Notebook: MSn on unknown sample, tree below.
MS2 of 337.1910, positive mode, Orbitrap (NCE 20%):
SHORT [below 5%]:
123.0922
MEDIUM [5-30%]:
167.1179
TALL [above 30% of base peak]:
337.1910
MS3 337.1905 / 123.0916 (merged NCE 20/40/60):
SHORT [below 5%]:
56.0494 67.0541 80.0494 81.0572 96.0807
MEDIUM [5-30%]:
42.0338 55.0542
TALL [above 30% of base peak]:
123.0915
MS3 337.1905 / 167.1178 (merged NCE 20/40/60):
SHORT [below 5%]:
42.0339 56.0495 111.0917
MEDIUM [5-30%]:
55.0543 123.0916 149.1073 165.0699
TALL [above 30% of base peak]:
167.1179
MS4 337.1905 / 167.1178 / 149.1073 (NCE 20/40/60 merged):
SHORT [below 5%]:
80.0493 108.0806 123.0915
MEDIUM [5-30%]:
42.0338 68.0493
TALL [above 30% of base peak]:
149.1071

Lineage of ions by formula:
C21H25N2O2+, minus C14H14O2 gives C7H11N2+
C21H25N2O2+, minus C12H10O gives C9H15N2O+, minus H2O gives C9H13N2+
Which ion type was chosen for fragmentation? [M+H]+. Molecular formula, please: C21H24N2O2. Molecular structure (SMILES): Cc1nn(CC(O)COc2ccc(-c3ccccc3)cc2)c(C)c1C.
